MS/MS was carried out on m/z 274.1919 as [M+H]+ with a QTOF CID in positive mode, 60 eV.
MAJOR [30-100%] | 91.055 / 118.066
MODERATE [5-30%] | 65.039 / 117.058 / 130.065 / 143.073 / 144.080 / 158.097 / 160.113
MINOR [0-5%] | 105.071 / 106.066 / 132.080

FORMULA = C16H23N3O
SMILES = CN(Cc1ccccc1N1CCCC1)C(=O)C1(N)CC1
